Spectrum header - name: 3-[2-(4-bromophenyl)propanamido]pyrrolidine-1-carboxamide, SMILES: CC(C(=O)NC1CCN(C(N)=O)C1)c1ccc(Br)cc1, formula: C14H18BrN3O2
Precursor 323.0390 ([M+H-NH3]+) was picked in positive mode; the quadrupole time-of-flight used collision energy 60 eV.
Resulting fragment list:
high, 30-100%: [104.062 [C8H8+]]
mid, 5-30%: [77.038 [C6H5+] / 78.046 [C6H6+] / 103.054 [C8H7+]]
CCS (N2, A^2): 162.7
